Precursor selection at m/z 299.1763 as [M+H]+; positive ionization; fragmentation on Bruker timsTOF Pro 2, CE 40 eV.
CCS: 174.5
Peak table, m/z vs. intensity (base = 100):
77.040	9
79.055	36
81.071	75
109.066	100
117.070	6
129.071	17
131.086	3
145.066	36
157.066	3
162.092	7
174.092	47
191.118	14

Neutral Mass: 298.1681
Precursor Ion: C18H23N2O2+
Fragments: 174.092 C11H12NO+; 109.066 C7H9O+; 81.071 C6H9+
Diagnostic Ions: 77.040 = phenyl
Formula: C18H22N2O2
Rdbe: 9
Groups: amide; benzene ring; pyrrolidine
Smiles: C12CCCC1C2C(=O)N1CC(C(N)=O)C(c2ccccc2)C1
